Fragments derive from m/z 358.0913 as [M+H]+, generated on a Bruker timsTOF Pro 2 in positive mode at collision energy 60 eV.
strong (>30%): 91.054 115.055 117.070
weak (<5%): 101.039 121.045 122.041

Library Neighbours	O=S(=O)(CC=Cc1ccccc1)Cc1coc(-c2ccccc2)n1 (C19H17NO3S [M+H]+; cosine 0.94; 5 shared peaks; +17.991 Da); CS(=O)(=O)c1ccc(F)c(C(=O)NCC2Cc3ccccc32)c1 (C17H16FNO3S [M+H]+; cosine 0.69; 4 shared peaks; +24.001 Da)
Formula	C19H16FNO3S
Fragments	117.070 C9H9+; 115.055 C9H7+; 91.054 C7H7+
Smiles	O=S(=O)(CC=Cc1ccccc1)Cc1coc(-c2ccc(F)cc2)n1
